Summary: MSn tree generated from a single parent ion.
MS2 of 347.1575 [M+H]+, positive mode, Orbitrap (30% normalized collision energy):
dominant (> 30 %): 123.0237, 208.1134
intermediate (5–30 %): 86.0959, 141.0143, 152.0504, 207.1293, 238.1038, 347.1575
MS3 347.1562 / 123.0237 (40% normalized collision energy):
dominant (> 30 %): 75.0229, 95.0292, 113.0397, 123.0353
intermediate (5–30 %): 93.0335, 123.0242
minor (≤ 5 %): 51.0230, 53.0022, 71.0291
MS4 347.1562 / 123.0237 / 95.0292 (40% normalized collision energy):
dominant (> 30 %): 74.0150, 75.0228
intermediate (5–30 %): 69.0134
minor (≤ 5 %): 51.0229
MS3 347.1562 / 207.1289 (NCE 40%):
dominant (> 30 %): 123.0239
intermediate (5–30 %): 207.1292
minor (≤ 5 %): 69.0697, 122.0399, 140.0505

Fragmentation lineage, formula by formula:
C19H21F2N2O2+, minus C12H17FN2O gives C7H4FO+, minus CO gives C6H4F+
C19H21F2N2O2+, minus C7H5FO2 gives C12H16FN2+
- Which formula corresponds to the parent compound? C19H20F2N2O2
- SMILES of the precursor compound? CC(C)(CNC(=O)c1ccccc1F)CNC(=O)c1ccccc1F
